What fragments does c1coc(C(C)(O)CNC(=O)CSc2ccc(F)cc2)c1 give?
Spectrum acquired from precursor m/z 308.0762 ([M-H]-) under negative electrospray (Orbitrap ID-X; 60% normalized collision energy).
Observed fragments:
BIG PEAKS (30-100%): 127.0016. MID-SIZE PEAKS (5-30%): 41.9980 [CNO-]; 95.0296 [C6H4F-]. SMALL PEAKS (0-5%): 141.0172; 70.0292 [C3H4NO-]; 67.0183 [C4H3O-].
